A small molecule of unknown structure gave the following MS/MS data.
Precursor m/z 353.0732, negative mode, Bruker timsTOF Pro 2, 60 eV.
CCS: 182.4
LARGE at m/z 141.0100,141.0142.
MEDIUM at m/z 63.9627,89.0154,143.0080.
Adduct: [M-H]-
Formula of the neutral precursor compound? C16H19ClN2O3S
Title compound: 5-chloro-4-methyl-2-propoxy-N-[(pyridin-2-yl)methyl]benzene-1-sulfonamide
Best-matching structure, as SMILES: CCCOc1cc(C)c(Cl)cc1S(=O)(=O)NCc1ccccn1
